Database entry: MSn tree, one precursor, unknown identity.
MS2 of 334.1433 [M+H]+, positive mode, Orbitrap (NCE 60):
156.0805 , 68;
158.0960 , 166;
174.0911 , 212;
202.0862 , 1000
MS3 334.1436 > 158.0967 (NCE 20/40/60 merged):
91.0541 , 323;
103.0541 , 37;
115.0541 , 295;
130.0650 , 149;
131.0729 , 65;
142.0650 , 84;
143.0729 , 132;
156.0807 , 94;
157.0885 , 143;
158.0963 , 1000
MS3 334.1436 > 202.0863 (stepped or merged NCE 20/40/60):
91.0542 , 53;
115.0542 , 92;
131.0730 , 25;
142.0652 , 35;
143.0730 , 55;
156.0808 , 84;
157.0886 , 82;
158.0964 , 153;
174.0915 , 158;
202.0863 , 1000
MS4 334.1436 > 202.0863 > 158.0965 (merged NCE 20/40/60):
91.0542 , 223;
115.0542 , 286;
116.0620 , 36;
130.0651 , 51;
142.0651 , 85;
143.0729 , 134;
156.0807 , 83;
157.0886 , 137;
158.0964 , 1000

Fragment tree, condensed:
C21H20NO3+ -(C10H8O3)-> C11H12N+
C21H20NO3+ -(C9H8O)-> C12H12NO2+ -(CO2)-> C11H12N+
1. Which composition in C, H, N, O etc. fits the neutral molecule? C21H19NO3
2. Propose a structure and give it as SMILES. Cc1ccc2nc(C)cc(C(=O)OC(C)C(=O)c3ccccc3)c2c1
3. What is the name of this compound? 1-oxo-1-phenylpropan-2-yl 2,6-dimethylquinoline-4-carboxylate
